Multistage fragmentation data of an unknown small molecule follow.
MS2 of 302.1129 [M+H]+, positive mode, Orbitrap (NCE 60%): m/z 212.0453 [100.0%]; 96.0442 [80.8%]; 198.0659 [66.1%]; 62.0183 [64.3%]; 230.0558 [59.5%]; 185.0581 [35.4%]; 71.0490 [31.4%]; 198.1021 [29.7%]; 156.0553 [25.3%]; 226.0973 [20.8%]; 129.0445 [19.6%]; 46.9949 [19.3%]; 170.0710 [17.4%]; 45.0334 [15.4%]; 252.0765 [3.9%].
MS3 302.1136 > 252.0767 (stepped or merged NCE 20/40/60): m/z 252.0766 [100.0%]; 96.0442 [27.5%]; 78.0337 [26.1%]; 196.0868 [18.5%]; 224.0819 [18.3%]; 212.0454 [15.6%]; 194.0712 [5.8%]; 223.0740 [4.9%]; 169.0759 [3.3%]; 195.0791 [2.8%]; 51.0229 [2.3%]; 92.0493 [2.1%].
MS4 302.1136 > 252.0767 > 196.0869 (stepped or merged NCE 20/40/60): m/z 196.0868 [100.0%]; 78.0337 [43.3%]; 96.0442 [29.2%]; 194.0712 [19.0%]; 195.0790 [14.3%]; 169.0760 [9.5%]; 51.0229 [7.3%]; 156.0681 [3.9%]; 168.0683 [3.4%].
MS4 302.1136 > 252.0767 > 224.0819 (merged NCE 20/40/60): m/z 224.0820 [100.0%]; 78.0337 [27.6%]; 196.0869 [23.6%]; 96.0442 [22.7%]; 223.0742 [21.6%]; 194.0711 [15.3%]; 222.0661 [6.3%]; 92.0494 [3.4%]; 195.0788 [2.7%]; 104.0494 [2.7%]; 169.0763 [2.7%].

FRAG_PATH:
C15H16N3O4+ -(CH6O2)-> C14H10N3O2+ -(C2O2)-> C12H10N3+
C15H16N3O4+ -(CH6O2)-> C14H10N3O2+ -(CO)-> C13H10N3O+
1. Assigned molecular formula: C15H15N3O4
2. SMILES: COCCCn1c(C(=O)O)cc2c(=O)n3ccccc3nc21
